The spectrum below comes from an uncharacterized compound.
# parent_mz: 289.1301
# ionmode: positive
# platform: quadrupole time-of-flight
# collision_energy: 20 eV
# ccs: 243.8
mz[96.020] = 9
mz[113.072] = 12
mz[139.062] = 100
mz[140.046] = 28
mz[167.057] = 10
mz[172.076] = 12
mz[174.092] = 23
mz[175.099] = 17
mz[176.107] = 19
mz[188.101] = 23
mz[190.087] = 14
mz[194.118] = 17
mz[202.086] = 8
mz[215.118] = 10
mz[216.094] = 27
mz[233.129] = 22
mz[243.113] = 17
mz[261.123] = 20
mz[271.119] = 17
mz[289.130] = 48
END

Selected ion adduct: [M+H]+
Determine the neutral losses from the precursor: H2O (water) to 271.119
Anyone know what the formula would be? C14H16N4O3
SMILES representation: COc1cccc(C2CN(C(=O)c3c[nH]nn3)CCO2)c1
Known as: 2-(3-methoxyphenyl)-4-(1H-1,2,3-triazole-4-carbonyl)morpholine
